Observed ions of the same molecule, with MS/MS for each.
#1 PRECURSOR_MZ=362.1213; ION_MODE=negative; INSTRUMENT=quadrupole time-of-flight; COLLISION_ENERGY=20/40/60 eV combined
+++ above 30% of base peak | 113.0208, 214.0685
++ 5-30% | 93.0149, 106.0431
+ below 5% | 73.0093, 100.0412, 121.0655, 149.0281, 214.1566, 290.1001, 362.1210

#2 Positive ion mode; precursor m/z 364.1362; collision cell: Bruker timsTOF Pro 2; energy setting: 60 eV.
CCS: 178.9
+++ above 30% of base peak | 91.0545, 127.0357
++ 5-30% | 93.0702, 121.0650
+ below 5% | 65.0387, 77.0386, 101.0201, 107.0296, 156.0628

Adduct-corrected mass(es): 363.1286 from 362.1213 as [M-H]-; 363.1289 from 364.1362 as [M+H]+.
- What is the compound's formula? C19H19F2NO4
- Interpreted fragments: from the [M-H]- precursor, 290.1001 C16H14F2NO2-, 214.0685 C10H10F2NO2-, 113.0208 C6H3F2-, 93.0149 C6H2F-
- Annotation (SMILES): COc1ccccc1CC(=O)N(CCC(=O)O)Cc1cccc(F)c1F
